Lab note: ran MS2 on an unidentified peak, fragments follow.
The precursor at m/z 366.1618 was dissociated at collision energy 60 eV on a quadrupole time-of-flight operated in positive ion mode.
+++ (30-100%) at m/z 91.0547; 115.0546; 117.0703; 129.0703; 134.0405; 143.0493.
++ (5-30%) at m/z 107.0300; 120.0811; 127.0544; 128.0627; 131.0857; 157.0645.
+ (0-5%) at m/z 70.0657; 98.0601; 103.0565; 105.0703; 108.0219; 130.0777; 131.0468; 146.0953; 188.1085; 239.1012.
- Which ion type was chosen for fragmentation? [M+H]+
- Formula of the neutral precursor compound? C21H20FN3O2
- Key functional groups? amide, lactam, nitrile, benzene ring, aryl fluoride
- Structure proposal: CN1C(=O)CCC(C(=O)NCc2cc(C#N)ccc2F)C1c1ccccc1
- Name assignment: N-[(5-cyano-2-fluorophenyl)methyl]-1-methyl-6-oxo-2-phenylpiperidine-3-carboxamide
